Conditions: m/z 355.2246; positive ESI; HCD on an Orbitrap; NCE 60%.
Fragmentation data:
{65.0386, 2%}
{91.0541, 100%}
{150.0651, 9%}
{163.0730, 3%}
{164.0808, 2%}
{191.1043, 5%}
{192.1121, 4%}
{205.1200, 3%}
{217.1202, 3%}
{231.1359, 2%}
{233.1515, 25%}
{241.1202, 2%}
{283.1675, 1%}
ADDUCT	[M+H]+
PRECURSOR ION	C19H27N6O+
FORMULA	C19H26N6O
RDBE	10
NAME	Ca2+ channel agonist 1
SMILES	CCCn1cnc2c(NCc3ccccc3)nc(NC(CC)CO)nc21
